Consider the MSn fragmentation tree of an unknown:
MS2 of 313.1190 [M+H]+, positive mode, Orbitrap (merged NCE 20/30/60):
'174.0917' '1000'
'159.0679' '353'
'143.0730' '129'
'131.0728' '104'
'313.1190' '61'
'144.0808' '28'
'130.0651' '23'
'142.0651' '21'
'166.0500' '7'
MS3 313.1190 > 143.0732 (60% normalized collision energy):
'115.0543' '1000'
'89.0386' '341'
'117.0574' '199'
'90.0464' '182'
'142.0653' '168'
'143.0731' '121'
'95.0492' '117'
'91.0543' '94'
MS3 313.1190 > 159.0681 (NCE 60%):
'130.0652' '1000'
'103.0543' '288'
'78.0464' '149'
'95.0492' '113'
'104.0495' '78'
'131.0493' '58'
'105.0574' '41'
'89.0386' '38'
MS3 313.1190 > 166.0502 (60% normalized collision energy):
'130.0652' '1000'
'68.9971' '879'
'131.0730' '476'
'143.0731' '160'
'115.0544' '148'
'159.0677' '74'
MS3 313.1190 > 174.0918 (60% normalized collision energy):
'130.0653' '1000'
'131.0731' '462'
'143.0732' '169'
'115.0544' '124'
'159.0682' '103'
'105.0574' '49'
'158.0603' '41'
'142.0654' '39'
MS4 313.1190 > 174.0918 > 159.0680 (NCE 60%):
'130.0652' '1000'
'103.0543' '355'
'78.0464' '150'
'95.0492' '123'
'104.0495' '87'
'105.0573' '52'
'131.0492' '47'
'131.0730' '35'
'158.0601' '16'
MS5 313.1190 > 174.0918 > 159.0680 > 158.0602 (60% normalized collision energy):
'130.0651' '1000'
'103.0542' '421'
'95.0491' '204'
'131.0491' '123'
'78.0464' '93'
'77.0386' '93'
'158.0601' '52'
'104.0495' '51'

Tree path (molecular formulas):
C17H17N2O4+ -(C7H8NO4)-> C10H9N+
C17H17N2O4+ -(C7H8NO3)-> C10H9NO+
C17H17N2O4+ -(C9H9NO)-> C8H8NO3+
C17H17N2O4+ -(C6H5NO3)-> C11H12NO+ -(CH3)-> C10H9NO+ -(H)-> C10H8NO+
- Neutral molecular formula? C17H16N2O4
- Class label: Indoles and derivatives / Indoles
- Any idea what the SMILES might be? c1[nH]c2ccc(OC)cc2c1CCNC(=O)c1cc(=O)cco1
- Give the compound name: Piromelatine
